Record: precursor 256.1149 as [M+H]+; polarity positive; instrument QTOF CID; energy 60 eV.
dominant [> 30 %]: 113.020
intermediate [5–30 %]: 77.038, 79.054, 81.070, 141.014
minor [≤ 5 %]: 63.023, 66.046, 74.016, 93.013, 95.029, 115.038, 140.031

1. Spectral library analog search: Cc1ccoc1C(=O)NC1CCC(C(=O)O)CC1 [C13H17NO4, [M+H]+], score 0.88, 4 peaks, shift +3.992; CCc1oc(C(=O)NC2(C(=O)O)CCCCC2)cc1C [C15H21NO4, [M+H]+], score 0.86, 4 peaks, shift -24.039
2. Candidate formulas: C8H13N7O3 (-1.4 ppm), C13H15F2NO2 (+2.1 ppm), C8H16ClF2N5 (+5.5 ppm), C16H14FNO (+6.6 ppm), C9H22NO3PS (+7.1 ppm); 15 CHNOPSFCl formulas within 10 ppm
3. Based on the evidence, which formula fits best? C13H15F2NO2
4. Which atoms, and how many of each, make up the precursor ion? C13H16F2NO2+
5. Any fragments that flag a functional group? 77.038 = phenyl
6. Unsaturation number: 6
7. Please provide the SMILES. N(C(=O)c1cc(F)cc(F)c1)C1CCC(O)CC1
